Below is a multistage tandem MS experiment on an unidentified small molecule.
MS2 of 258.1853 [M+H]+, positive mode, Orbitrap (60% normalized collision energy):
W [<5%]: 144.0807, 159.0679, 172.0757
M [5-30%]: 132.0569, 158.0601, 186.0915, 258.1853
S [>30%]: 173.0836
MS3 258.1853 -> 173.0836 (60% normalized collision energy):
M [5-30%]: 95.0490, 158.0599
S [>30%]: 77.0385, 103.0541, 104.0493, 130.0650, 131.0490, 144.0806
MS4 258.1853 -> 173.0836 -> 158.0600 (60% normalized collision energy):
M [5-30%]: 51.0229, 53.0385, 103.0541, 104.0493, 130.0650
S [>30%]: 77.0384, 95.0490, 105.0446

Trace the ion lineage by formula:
C17H24NO+ -(C6H13)-> C11H11NO+ -(CH3)-> C10H8NO+
1. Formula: C17H23NO
2. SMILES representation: CCCCCCCc1cc(=O)c2ccccc2n1C
3. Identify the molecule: Schinifoline
4. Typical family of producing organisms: Rutaceae
